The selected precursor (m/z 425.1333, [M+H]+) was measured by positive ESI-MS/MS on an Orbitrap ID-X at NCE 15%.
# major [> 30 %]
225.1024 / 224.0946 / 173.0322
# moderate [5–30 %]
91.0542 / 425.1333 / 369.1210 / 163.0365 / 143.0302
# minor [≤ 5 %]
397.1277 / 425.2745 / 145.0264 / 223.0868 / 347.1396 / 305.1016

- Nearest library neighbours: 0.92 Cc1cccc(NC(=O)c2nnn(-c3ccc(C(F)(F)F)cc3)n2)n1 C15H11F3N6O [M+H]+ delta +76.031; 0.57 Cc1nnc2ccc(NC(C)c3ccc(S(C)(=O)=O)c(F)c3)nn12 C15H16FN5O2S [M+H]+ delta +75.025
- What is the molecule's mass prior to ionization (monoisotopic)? 424.1259
- Formula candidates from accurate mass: C21H15F3N6O (+0.2 ppm), C25H25ClO2S (-0.8 ppm), C25H22ClFO3 (+4.4 ppm), C17H23F3N2O5S (-4.6 ppm); 122 CHNOPSFCl formulas within 5 ppm
- Formula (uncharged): C21H15F3N6O
- Determine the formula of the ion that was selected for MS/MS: C21H16F3N6O+
- Which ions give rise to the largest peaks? 91.0542 C7H7+
- Suggested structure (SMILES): O=C(c1nnn(-c2ccc(C(F)(F)F)cc2)n1)N(Cc1ccccc1)c1ccccn1
